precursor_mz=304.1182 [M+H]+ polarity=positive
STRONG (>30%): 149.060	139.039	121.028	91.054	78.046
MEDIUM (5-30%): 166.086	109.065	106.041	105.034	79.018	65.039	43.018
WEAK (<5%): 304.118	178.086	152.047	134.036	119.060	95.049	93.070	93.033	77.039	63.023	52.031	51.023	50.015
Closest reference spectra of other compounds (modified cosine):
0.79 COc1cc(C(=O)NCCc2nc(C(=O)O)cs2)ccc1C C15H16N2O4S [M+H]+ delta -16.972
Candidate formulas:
C7H19F2N7S2 (-0.7 ppm), C16H17NO5 (+0.8 ppm), C9H14F5N5O (-3.1 ppm), C11H18ClN5O3 (+3.7 ppm); 18 CHNOPSFCl formulas within 5 ppm
What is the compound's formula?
C16H17NO5
Fragment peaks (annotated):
149.060 C9H9O2+; 139.039 C7H7O3+; 91.054 C7H7+
Number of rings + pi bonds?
9
SMILES:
C(NC(=O)c1cc(C)ccc1OC)c1cc(C(=O)O)c(C)o1
Instrument:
Orbitrap ID-X, MSn scans merged into one pseudo-MS2
CE:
NCE 15/20/40/60 merged
